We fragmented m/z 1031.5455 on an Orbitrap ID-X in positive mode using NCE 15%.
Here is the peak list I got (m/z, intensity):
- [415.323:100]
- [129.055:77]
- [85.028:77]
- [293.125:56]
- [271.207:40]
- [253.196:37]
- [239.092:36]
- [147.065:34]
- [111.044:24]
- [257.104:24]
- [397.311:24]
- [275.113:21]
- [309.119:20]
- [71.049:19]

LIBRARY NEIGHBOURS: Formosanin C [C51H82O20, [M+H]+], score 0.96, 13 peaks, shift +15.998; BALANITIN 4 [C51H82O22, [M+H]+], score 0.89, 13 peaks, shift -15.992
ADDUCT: [M+H]+
FORMULA: C51H82O21
CLASS: Steroids and steroid derivatives / Steroidal glycosides
NP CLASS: Terpenoids > Steroids > Furostane steroids
SMILES: CC1=C(CCC(C)COC2OC(CO)C(O)C(O)C2O)OC2CC3C4CC=C5CC(OC6OC(CO)C(OC7OC(C)C(O)C(O)C7O)C(O)C6OC6OC(C)C(O)C(O)C6O)CCC5(C)C4CCC3(C)C12
NAME: Pseudoprotodioscin
REPORTED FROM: Smilax china, Dioscorea panthaica, Smilax stans, Asparagus cochinchinensis, among others
